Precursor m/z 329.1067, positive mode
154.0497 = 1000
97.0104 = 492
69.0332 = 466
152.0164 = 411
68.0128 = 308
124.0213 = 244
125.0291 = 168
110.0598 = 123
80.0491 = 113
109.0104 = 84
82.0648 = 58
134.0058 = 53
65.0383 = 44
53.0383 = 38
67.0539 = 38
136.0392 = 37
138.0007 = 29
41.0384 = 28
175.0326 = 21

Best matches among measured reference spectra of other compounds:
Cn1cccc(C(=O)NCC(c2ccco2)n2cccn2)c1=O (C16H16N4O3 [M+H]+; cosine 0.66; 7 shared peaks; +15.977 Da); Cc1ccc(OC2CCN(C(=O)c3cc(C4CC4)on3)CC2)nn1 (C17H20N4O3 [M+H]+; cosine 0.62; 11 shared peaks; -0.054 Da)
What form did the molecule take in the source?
[M+H]+
Candidate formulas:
C16H16N4O2S (+0.1 ppm), C12H21FO7S (+0.7 ppm), C11H19F2N2O5P (-1.6 ppm), C18H17ClN2O2 (+4.8 ppm), C13H14F6N2O (-4.9 ppm); 35 CHNOPSFCl formulas within 5 ppm
Formula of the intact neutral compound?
C16H16N4O2S
Write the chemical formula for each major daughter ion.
152.0164 C7H6NOS+, 125.0291 C6H7NS+, 124.0213 C6H6NS+, 110.0598 C6H8NO+, 109.0104 C6H5S+, 97.0104 C5H5S+, 80.0491 C5H6N+, 68.0128 C3H2NO+
What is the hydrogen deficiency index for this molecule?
11
Predicted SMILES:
O=C(NCC(c1cccs1)n1cccn1)c1cc(C2CC2)on1
Which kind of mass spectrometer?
Orbitrap ID-X
CE:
NCE 60
